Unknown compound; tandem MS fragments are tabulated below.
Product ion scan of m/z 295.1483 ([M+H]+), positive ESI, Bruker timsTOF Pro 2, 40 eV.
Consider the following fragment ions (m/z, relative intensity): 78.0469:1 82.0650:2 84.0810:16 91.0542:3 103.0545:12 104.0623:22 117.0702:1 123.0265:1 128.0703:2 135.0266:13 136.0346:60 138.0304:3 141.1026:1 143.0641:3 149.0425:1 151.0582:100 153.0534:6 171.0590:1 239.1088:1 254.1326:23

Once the [M+H]+ adduct is accounted for, M = 295.1483 - 1.0073 = 294.1410 Da.
Formula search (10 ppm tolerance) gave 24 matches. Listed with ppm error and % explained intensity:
C13H16F2N6 +1.9 ppm, 21%
C15H22N2O2S +2.8 ppm, 87%
C8H19FN8OS +8.0 ppm, 87%
C10H20F2N6S -9.5 ppm, 76%
Tied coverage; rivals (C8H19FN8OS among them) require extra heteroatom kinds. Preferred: C15H22N2O2S, +2.8 ppm, RDBE 6.
How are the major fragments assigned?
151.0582 C9H11S+, loss of C6H12N2O2
136.0346 C8H8S+, loss of C7H15N2O2
135.0266 C8H7S+, loss of C7H16N2O2
104.0623 C8H8+, loss of C7H15N2O2S
103.0545 C8H7+, loss of C7H16N2O2S
84.0810 C5H10N+, loss of C10H13NO2S
Suggested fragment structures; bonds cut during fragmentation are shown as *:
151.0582 *C(C)c1ccc(SC)cc1
104.0623 *c1ccc(C(*)C)cc1
103.0545 *c1ccc(C(*)C)cc1
84.0810 *N1CCC(*)(C)C1
The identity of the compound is CSc1ccc(C(C)NC(=O)N2CCC(C)(O)C2)cc1, formula C15H22N2O2S.
